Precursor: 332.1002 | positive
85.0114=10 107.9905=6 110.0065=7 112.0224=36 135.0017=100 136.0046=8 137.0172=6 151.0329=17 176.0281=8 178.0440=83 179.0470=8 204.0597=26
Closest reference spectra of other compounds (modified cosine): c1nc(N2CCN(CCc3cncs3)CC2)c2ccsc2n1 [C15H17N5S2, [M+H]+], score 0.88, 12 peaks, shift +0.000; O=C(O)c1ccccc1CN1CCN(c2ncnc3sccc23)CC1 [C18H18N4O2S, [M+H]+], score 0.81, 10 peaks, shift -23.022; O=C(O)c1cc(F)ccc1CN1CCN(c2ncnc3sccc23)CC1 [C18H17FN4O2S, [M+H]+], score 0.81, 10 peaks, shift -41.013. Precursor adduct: [M+H]+. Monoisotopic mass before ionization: 331.0925. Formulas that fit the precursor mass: C11H14FN5O6 (+0.3 ppm), C15H17N5S2 (+1.2 ppm), C16H20Cl2FNO (+7.0 ppm), C13H17NO9 (+7.8 ppm); 69 CHNOPSFCl formulas within 10 ppm. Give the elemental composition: C15H17N5S2. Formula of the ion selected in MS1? C15H18N5S2+. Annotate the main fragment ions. 204.0597 C10H10N3S+; 178.0440 C8H8N3S+; 176.0281 C8H6N3S+; 151.0329 C7H7N2S+; 135.0017 C6H3N2S+; 112.0224 C5H6NS+; 110.0065 C5H4NS+; 107.9905 C5H2NS+. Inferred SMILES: c1nc(N2CCN(CCc3cscn3)CC2)c2ccsc2n1. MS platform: Bruker timsTOF Pro 2. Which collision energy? 60 eV. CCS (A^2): 177.6.
